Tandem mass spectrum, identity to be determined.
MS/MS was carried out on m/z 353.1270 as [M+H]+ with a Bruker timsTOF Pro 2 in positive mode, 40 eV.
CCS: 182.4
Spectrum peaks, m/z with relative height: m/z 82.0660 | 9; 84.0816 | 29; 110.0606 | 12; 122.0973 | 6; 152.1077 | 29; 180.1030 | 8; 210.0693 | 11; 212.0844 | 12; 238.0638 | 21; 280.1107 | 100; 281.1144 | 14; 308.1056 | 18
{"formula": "C17H21ClN2O4", "smiles": "NC(=O)C1CCC(C(=O)N2CCC(Oc3ccccc3Cl)CC2)O1"}
